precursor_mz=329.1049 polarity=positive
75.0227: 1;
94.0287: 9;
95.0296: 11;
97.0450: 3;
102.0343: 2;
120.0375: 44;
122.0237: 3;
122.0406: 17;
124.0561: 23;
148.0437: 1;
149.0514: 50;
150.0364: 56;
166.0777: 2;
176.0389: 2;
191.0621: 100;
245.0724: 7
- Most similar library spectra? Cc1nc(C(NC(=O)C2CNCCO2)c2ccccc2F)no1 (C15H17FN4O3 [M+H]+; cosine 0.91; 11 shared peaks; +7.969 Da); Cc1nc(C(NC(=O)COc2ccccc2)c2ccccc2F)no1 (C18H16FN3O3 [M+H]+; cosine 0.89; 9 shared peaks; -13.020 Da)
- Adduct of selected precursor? [M+H]+
- Computed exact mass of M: 328.0972
- Formula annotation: C16H13FN4O3
- Formula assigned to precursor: C16H14FN4O3+
- Structure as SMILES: Cc1nc(C(NC(=O)c2ncccc2O)c2ccccc2F)no1
- Instrument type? Bruker timsTOF Pro 2
- Collision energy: 20/40/60 eV combined
- CCS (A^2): 174.3
